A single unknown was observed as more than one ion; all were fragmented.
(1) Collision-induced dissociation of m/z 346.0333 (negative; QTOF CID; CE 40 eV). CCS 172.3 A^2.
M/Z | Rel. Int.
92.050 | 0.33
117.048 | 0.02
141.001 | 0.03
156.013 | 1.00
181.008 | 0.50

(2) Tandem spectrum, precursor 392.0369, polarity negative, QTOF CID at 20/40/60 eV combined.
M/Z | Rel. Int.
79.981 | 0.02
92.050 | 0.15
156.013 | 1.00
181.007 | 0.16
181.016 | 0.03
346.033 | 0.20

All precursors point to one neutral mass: 347.0406 from 346.0333 as [M-H]-; 347.0387 from 392.0369 as [M+HCOO]-.
1. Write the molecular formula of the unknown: C15H13N3O3S2
2. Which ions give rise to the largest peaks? from the [M+HCOO]- precursor, 346.033 C15H12N3O3S2-; 156.013 C6H6NO2S-
3. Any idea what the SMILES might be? c1cccc2sc(N(CC(N)=O)S(=O)(=O)c3ccccc3)nc12
